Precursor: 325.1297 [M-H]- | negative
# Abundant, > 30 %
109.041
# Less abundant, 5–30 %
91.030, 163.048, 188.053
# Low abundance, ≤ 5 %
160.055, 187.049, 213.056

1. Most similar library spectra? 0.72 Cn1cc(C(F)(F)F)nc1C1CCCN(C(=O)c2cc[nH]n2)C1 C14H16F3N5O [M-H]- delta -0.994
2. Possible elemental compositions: C10H15FN10O2 (+1.9 ppm), C15H17F3N4O (+4.7 ppm), C13H14N10O (+5.4 ppm), C11H20F2N4O5 (-9.8 ppm); 47 CHNOPSFCl formulas within 10 ppm
3. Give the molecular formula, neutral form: C15H17F3N4O
4. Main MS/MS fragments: 163.048 C6H6F3N2-; 109.041 C5H5N2O-; 91.030 C5H3N2-
5. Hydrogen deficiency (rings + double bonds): 8
6. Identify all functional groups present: amide, piperidine, imidazole, trifluoromethyl
7. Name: 3-[1-methyl-4-(trifluoromethyl)-1H-imidazol-2-yl]-1-(1H-pyrrole-2-carbonyl)piperidine
8. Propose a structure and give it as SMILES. Cn1cc(C(F)(F)F)nc1C1CCCN(C(=O)c2ccc[nH]2)C1
9. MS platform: Bruker timsTOF Pro 2
10. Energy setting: 40 eV
11. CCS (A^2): 182.5
